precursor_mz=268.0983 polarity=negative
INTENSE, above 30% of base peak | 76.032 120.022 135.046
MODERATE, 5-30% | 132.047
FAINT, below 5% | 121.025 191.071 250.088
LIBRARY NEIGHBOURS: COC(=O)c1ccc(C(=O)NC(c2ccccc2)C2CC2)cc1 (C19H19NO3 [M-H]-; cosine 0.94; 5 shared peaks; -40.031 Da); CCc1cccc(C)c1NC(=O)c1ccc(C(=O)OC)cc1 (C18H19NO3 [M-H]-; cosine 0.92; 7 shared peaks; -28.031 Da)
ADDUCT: [M-H]-
FORMULA: C16H15NO3
NEUTRAL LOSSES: H2O (water) to 250.088
SMILES: c1ccc(NC(=O)c2ccc(C(=O)OC)cc2)c(C)c1
INSTRUMENT: Bruker timsTOF Pro 2
COLLISION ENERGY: 40 eV
CCS: 166.0
